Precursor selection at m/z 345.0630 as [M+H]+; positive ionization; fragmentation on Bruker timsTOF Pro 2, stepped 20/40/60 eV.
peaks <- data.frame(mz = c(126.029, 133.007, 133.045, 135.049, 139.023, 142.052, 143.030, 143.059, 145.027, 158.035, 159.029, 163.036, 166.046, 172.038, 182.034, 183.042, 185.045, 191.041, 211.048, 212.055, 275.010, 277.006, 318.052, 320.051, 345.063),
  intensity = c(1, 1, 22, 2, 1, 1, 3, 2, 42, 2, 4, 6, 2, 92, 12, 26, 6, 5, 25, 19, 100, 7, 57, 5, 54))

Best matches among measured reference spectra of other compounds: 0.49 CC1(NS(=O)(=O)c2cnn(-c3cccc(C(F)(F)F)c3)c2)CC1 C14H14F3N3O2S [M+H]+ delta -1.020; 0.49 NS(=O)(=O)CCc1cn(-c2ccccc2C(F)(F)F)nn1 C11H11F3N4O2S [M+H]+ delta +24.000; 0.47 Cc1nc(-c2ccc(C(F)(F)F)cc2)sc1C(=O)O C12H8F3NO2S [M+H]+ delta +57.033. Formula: C13H11F3N4O2S. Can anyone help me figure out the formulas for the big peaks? 318.052 C12H11F3N3O2S+; 275.010 C10H6F3N2O2S+; 211.048 C10H6F3N2+; 191.041 C10H5F2N2+; 145.027 C7H4F3+. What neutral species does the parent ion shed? CHN (hydrogen cyanide) to 318.052. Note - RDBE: 9. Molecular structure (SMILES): CN(CC#N)S(=O)(=O)c1cnn(-c2cccc(C(F)(F)F)c2)c1.
